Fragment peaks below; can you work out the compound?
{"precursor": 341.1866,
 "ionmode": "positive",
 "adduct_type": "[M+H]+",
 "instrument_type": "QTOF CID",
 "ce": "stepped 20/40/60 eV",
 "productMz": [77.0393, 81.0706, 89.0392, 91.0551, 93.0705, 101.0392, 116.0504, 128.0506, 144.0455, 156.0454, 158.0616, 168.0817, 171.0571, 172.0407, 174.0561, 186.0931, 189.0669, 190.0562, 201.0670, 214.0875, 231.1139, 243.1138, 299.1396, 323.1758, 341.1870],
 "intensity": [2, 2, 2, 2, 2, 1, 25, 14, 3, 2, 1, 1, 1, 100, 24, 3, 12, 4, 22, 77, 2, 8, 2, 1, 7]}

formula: C20H24N2O3
name: 3-{7-oxa-1-azaspiro[3.5]nonane-1-carbonyl}-2-propoxyquinoline
smiles: CCCOc1nc2ccccc2cc1C(=O)N1CCC12CCOCC2
